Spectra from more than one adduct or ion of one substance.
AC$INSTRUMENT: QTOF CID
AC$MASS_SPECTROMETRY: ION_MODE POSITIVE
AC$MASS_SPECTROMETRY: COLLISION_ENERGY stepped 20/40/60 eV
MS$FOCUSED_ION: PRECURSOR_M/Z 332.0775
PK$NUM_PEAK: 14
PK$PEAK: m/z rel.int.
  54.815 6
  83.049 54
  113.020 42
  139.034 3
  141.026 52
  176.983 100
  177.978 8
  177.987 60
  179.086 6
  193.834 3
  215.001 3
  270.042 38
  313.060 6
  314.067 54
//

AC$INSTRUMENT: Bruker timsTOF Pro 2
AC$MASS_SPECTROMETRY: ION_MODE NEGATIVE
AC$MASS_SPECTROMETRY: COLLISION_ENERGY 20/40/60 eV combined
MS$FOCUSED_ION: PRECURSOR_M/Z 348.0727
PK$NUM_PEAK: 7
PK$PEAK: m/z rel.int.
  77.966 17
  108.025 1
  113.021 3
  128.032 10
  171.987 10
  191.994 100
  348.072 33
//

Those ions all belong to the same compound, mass 349.0808 from 332.0775 as [M+H-H2O]+; 349.0800 from 348.0727 as [M-H]-.
Formula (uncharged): C14H17F2NO5S. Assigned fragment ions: from the [M+H-H2O]+ precursor, 314.067 C14H14F2NO3S+, 270.042 C12H10F2NO2S+, 176.983 C6H3F2O2S+, 113.020 C6H3F2+, 83.049 C5H7O+. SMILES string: O=C(O)C(CNS(=O)(=O)c1cccc(F)c1F)C1CCOCC1.
